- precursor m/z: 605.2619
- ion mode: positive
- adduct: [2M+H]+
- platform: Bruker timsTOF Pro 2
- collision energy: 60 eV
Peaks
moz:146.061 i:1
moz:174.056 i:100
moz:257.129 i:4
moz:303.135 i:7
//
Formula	C16H18N2O4
Precursor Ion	C32H37N4O8+
Fragments	303.135 C16H19N2O4+, 257.129 C15H17N2O2+, 174.056 C10H8NO2+
Rdbe	9
Groups	carboxylic acid, amide, lactam, benzene ring, pyrrolidine
Smiles	CC1(C(=O)O)CCN(C(=O)c2ccc3c(c2)CCC(=O)N3)C1
Name	3-methyl-1-(2-oxo-1,2,3,4-tetrahydroquinoline-6-carbonyl)pyrrolidine-3-carboxylic acid
